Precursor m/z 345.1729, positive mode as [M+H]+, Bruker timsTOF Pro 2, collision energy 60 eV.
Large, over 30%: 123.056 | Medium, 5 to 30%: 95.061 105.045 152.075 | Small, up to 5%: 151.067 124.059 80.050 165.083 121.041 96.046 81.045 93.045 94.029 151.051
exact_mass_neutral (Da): 344.1649. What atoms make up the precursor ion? C18H22FN4O2+. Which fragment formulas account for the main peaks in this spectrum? 165.083 C9H10FN2+, 152.075 C8H9FN2+, 151.067 C8H8FN2+. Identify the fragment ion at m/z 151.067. C8H8FN2+. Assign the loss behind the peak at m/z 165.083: C9H12N2O2. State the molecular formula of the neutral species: C18H21FN4O2. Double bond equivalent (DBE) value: 10. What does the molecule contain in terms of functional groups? amide, aniline nitrogen, benzene ring, aryl fluoride. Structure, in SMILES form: CCCN1CCN(C(=O)Cn2nc(C)ccc2=O)c2cc(F)ccc21.
